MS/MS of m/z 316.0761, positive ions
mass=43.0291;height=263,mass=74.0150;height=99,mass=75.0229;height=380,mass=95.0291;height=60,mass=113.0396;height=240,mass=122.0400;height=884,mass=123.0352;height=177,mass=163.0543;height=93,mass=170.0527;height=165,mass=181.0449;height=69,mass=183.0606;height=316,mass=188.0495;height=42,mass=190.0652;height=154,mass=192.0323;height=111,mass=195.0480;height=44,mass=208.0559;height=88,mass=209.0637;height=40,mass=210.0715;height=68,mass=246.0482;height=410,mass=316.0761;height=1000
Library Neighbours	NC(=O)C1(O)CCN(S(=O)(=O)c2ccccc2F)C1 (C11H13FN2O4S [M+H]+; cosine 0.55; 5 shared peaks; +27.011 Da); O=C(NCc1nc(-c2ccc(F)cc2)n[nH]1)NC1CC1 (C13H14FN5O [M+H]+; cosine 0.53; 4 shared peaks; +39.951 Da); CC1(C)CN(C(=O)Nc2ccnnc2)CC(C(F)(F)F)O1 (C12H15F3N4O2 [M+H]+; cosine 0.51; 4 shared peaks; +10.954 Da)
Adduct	[M+H]+
Formula	C15H11ClFN5
Fragments	95.0291 C6H4F+, 75.0229 C6H3+
Class	Aminotriazines
Groups	benzene ring; pyridine; aryl fluoride; aryl chloride
Smiles	Cc1cc(-c2nnc(N)nc2-c2ccc(F)cc2)cc(Cl)n1
Instrument	Orbitrap ID-X, MSn scans merged into one pseudo-MS2
Collision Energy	merged NCE 20/40/45/60
